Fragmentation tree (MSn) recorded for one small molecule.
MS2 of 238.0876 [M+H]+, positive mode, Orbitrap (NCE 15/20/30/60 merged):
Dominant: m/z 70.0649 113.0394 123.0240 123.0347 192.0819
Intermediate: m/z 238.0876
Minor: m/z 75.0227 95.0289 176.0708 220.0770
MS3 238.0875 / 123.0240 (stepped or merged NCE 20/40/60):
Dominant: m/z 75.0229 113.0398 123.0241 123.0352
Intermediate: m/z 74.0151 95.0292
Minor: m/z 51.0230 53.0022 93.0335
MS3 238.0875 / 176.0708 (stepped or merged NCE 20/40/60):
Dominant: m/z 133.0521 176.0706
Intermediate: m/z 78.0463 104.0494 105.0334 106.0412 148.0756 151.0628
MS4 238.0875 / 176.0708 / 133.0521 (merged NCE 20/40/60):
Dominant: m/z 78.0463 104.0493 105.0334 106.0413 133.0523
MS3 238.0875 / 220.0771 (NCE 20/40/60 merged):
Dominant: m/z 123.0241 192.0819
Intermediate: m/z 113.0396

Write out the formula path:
C12H13FNO3+, minus C5H9NO2 gives C7H4FO+
C12H13FNO3+, minus C2H3FO gives C10H10NO2+, minus C2H3O gives C8H7NO+
C12H13FNO3+, minus H2O gives C12H11FNO2+
1. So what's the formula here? C12H12FNO3
2. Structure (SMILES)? O=C(O)C1CCCN1C(=O)c1ccc(F)cc1
